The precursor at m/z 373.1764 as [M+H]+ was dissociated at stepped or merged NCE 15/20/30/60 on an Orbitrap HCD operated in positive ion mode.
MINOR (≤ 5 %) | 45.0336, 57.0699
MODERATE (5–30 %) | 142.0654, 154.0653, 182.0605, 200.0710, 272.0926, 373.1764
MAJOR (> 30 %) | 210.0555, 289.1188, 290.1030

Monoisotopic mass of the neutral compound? 372.1685
Which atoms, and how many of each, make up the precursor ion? C20H25N2O5+
What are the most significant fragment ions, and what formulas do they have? 289.1188 C15H17N2O4+; 272.0926 C15H14NO4+; 210.0555 C13H8NO2+; 200.0710 C12H10NO2+; 154.0653 C11H8N+
Formula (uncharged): C20H24N2O5
Number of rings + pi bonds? 10
Connectivity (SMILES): OC(=O)c1cn(CCNC(=O)CC(C)C)c(C(O)c2ccccc2)cc1=O
